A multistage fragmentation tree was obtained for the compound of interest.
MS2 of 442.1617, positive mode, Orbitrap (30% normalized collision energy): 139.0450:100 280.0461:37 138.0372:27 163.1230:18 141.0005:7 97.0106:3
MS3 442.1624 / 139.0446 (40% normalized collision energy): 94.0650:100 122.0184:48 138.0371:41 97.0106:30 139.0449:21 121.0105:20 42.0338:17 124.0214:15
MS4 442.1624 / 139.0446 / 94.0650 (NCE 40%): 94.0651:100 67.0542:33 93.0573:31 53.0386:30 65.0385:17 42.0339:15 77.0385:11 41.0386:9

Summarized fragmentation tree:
C23H28N3O2S2+, minus C16H19N2O2S gives C7H9NS+, minus CHS gives C6H8N+
1. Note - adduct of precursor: [M+H]+
2. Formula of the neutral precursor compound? C23H27N3O2S2
3. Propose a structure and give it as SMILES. CC(NS(=O)(=O)c1ccccc1)C(c1cccs1)N1CCN(c2ccccc2)CC1
